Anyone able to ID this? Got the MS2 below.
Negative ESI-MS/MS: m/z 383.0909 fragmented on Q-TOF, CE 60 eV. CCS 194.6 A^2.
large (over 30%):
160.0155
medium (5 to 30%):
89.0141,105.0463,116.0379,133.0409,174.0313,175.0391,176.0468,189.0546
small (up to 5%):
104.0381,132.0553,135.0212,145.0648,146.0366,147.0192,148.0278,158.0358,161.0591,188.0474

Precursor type [M-H]-; M(neutral) = 383.0909 + 1.0073 = 384.0982 Da.
Against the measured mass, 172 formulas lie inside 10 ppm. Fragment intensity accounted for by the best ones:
C17H13FN6O4 -0.1 ppm, 100%
C14H18Cl2N8O +0.3 ppm, 100%
C19H17ClN4O3 -1.9 ppm, 100%
C19H17ClN4O3 and C17H13FN6O4 explain the fragments about equally well. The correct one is C19H17ClN4O3 (-1.9 ppm, RDBE 13).
How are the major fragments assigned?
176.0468 C8H6N3O2-, loss of C11H10ClNO
174.0313 C8H4N3O2-, loss of C11H12ClNO
160.0155 C7H2N3O2-, loss of C12H14ClNO
The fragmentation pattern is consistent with Cc1cc(C(=O)NCC2(c3cccc(Cl)c3)CC2)nc2nc(O)[nH]c(=O)c12, formula C19H17ClN4O3.
